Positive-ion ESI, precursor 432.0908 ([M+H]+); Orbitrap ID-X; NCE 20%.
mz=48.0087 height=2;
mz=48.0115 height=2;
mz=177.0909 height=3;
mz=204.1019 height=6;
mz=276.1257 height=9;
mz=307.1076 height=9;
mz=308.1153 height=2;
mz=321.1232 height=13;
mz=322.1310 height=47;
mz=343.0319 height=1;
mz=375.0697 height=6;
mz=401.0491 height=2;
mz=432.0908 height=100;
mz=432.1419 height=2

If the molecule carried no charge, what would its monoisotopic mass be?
431.0845
Determine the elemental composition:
C20H22BrN3O3
Functional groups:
methoxy; urea; benzene ring; aryl bromide
Please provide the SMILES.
CNC(=O)N1N=C(c2ccc(Br)cc2)c2cc(OC)c(OC)cc2CC1C
Any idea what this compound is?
(R)-1-(4-Bromophenyl)-7,8-dimethoxy-N,4-dimethyl-4,5-dihydro-3H-benzo[d][1,2]diazepine-3-carboxamide
